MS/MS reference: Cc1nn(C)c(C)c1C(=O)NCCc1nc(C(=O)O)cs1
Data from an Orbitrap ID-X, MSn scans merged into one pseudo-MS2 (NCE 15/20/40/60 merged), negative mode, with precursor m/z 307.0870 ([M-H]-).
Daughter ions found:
mass: 40.0191, rel_int: 13, label: C2H2N- / mass: 41.9983, rel_int: 11, label: CNO- / mass: 56.9802, rel_int: 100 / mass: 64.0191, rel_int: 4 / mass: 65.9984, rel_int: 6 / mass: 71.9912, rel_int: 3 /
mass: 86.0069, rel_int: 6, label: C3H4NS- / mass: 98.0070, rel_int: 7, label: C4H4NS- / mass: 110.0070, rel_int: 2, label: C5H4NS- / mass: 127.0336, rel_int: 48, label: C5H7N2S- / mass: 152.0830, rel_int: 27, label: C7H10N3O- / mass: 161.0594, rel_int: 44 /
mass: 176.0828, rel_int: 98 / mass: 178.0985, rel_int: 4, label: C9H12N3O- / mass: 188.0828, rel_int: 3 / mass: 222.0706, rel_int: 5 / mass: 263.0974, rel_int: 100, label: C12H15N4OS- / mass: 307.0882, rel_int: 23, label: C13H15N4O3S-
